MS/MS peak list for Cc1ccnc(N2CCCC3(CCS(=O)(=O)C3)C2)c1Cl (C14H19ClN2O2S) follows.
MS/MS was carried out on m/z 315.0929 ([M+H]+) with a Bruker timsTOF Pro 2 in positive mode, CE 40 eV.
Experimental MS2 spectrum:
TALL, 30-100%: 155.0379 207.0688 215.1546 315.0931. MEDIUM, 5-30%: 79.0543 107.0859 142.0299 143.0373 167.0379 193.0530 194.0637 195.0610 221.0844 222.0914.
